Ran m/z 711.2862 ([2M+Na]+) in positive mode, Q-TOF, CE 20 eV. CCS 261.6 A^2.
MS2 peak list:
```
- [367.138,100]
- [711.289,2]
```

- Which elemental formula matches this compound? C17H20N4O4
